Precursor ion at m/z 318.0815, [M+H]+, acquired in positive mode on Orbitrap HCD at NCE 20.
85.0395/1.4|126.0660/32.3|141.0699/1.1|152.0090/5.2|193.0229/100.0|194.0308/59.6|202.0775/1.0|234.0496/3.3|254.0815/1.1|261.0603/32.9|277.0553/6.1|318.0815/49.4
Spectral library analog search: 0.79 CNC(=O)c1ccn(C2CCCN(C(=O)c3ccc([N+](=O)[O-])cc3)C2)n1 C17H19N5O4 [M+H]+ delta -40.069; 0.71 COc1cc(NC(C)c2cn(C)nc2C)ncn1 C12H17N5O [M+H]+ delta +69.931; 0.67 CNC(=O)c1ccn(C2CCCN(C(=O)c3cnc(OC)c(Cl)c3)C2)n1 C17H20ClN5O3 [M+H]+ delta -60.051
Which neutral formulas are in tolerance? C14H12FN5OS (-1.4 ppm), C8H11F4N5O4 (-1.6 ppm), C17H11N5S (+2.2 ppm), C16H13ClFN3O (+3.5 ppm), C11H18F3NO2S2 (+3.5 ppm); 26 CHNOPSFCl formulas within 5 ppm
What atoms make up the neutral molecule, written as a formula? C14H12FN5OS
Label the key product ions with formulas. 234.0496 C11H9FN3S+, 194.0308 C9H7FN2S+, 193.0229 C9H6FN2S+, 126.0660 C5H8N3O+
What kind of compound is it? Organoheterocyclic compounds > Azoles > Thiazoles
Compound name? N-[4-(4-Fluoro-phenyl)-3H-thiazol-2-ylidene]-N'-[1-(4-methyl-furazan-3-yl)-ethylidene]-hydrazine
Structure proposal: CC(=NNc1nc(-c2ccc(F)cc2)cs1)c1nonc1C
